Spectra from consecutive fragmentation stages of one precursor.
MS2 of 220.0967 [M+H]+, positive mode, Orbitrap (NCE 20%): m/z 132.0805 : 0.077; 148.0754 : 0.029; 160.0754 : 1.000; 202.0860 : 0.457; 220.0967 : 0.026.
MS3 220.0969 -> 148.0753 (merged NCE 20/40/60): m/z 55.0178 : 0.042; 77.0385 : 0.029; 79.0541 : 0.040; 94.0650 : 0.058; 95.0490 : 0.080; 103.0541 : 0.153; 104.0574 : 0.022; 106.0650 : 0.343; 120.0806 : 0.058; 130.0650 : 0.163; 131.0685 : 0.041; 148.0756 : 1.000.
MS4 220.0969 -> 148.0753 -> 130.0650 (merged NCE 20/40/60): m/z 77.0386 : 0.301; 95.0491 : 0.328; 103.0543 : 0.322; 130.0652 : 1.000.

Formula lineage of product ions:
C12H14NO3+ -(C3H4O2)-> C9H10NO+ -(H2O)-> C9H8N+
Formula: C12H13NO3
Smiles: O=C(O)CCN1C(=O)CCc2ccccc21
